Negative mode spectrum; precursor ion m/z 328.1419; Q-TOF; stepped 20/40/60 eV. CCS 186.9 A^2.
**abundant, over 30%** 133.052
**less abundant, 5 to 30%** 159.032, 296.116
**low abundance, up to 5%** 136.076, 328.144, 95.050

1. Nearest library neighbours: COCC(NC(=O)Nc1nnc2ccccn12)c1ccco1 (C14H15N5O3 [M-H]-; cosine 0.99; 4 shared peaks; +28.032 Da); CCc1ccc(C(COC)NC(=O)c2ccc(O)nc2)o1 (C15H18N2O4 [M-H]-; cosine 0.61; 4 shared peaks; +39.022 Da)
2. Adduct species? [M-H]-
3. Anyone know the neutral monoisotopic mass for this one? 329.1488
4. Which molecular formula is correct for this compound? C16H19N5O3
5. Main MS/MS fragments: 296.116 C15H14N5O2-, 159.032 C7H3N4O-, 136.076 C8H10NO-, 133.052 C6H5N4-
6. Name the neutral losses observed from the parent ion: CH4O (methanol) to 296.116
7. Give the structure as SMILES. CCc1ccc(C(COC)NC(=O)Nc2nnc3ccccn23)o1
